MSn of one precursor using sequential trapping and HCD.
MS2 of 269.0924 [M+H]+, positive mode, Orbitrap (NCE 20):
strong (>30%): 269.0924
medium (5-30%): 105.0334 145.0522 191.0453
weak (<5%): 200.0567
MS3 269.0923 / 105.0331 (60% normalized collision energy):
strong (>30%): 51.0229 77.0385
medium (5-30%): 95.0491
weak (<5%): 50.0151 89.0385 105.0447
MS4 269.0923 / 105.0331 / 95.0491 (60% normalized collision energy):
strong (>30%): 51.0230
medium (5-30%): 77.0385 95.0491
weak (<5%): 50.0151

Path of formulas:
C15H13N2O3+, minus C8H8N2O2 gives C7H5O+
FORMULA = C15H12N2O3
SMILES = O=C(C=CNc1cccc([N+](=O)[O-])c1)c1ccccc1
